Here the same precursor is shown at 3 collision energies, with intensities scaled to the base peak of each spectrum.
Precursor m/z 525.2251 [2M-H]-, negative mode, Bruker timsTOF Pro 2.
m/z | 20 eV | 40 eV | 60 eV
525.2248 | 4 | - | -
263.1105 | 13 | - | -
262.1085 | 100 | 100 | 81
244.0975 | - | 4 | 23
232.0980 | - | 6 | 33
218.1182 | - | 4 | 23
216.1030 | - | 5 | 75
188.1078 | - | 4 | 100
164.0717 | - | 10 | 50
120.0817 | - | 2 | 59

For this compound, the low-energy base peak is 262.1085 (C14H16NO4-) and the high-energy base peak is 188.1078 (C12H14NO-).
{"fragments": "262.1085 C14H16NO4-; 244.0975 C14H14NO3-; 232.0980 C13H14NO3-; 218.1182 C13H16NO2-; 216.1030 C13H14NO2-; 188.1078 C12H14NO-; 164.0717 C9H10NO2-; 120.0817 C8H10N-", "formula": "C14H17NO4", "smiles": "O=C(O)CCc1cccc(NC(=O)C2CCOC2)c1"}
